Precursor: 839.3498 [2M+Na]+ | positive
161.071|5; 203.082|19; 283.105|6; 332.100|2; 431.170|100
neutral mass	408.1798
formula	C22H24N4O4
fragments	283.105 C14H16N2NaO3+, 203.082 C11H11N2O2+, 161.071 C9H9N2O+
rdbe	13
groups	amide, benzene ring, imidazole
smiles	CN(C)C(=O)C1CN(C(=O)CCn2c(=O)n(C)c3ccccc32)c2ccccc2O1
instrument	Bruker timsTOF Pro 2
collision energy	60 eV
ccs	274.2
